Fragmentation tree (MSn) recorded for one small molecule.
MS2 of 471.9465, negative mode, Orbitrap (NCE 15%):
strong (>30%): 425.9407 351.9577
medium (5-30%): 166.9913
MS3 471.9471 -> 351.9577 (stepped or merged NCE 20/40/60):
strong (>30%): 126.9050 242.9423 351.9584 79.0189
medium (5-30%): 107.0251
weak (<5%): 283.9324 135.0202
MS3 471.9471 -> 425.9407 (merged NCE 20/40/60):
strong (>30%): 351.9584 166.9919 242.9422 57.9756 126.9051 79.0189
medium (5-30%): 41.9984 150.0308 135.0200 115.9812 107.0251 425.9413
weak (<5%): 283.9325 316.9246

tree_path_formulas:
C15H11IN3O5S- -(CH2O2)-> C14H9IN3O3S-
1. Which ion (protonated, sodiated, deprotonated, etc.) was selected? [M+HCOO]-
2. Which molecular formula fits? C14H10IN3O3S
3. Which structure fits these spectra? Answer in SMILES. O=C(CSc1nnc(-c2ccco2)o1)Nc1ccc(I)cc1
